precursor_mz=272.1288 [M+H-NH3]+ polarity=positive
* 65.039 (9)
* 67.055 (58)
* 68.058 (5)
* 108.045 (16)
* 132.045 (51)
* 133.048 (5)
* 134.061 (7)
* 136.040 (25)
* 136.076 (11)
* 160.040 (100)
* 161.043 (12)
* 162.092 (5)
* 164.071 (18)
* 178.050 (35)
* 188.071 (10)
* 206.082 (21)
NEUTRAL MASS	288.1474
FORMULA	C16H20N2O3
GROUPS	amide, benzene ring
SMILES	CCOc1ccc(NC(=O)CC2C=CCC2)c(C(N)=O)c1
INSTRUMENT	Bruker timsTOF Pro 2
COLLISION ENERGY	40 eV
CCS	163.6
